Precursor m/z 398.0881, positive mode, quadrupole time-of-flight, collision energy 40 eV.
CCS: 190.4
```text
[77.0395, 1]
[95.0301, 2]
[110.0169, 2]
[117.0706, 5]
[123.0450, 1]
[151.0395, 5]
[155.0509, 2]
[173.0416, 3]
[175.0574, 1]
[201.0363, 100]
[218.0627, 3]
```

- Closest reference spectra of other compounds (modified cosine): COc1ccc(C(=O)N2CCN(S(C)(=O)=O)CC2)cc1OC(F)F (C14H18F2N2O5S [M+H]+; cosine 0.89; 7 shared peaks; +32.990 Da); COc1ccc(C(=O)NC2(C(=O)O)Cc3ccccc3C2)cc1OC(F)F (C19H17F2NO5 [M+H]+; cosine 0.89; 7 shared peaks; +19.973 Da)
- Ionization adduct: [M+H]+
- What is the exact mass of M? 397.0796
- What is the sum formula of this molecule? C18H17F2NO5S
- Main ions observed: 218.0627 C9H10F2NO3+, 151.0395 C8H7O3+
- Top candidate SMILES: COc1ccc(C(=O)NC2CS(=O)(=O)Cc3ccccc32)cc1OC(F)F
